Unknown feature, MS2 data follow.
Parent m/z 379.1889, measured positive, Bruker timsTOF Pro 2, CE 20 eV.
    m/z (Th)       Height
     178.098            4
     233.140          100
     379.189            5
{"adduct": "[M+H]+", "formula": "C20H22N6O2", "smiles": "O=C(c1cc(C2CC2)[nH]n1)N1CCN(Cc2nc(-c3ccccc3)no2)CC1", "name": "1-(5-cyclopropyl-1H-pyrazole-3-carbonyl)-4-[(3-phenyl-1,2,4-oxadiazol-5-yl)methyl]piperazine"}
